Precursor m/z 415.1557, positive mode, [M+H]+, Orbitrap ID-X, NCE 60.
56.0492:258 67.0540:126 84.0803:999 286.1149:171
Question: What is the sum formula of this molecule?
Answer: C19H19F5N4O
Question: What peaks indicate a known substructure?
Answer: 84.0803 = tetrahydropyridinium (piperidine type)
Question: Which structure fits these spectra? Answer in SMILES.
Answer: CN(c1ncccc1C(F)(F)F)C1CCCN(C(=O)Nc2c(F)cccc2F)C1
Question: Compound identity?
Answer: N-(2,6-difluorophenyl)-3-{methyl[3-(trifluoromethyl)pyridin-2-yl]amino}piperidine-1-carboxamide
